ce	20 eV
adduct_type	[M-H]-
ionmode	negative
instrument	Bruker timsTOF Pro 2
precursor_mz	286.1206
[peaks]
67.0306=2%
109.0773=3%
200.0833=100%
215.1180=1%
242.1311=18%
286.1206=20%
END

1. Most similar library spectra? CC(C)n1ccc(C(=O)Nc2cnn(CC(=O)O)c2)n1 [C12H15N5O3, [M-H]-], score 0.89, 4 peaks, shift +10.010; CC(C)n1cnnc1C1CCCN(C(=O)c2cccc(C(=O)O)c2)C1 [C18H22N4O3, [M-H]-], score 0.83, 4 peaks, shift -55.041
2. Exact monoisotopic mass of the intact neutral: 287.1270
3. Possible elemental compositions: C13H22NO4P (-2.7 ppm), C15H17N3O3 (+3.1 ppm), C10H18ClN7O (+6.1 ppm), C10H23F2N3S2 (-7.9 ppm), C10H15F2N7O (-9.5 ppm); 27 CHNOPSFCl formulas within 10 ppm
4. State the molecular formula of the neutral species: C15H17N3O3
5. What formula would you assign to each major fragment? 242.1311 C14H16N3O-, 200.0833 C11H10N3O-
6. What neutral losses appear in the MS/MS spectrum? CO2 (carbon dioxide) to 242.1311
7. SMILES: c1c(C(=O)Nc2ccc(C)c(C(=O)O)c2)cnn1C(C)C
